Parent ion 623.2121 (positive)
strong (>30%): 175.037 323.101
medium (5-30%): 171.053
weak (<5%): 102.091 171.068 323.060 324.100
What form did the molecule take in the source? [2M+Na]+. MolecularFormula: C16H16N2O4. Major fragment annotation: 323.101 C16H16N2NaO4+, 175.037 C8H8NaO3+, 171.053 C8H8N2NaO+. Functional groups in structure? carboxylic acid; amide; benzene ring. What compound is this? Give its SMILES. Cc1nc2cc(NC(=O)C3CC=CCC3C(=O)O)ccc2o1. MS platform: Bruker timsTOF Pro 2. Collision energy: 60 eV. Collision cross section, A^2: 240.3.
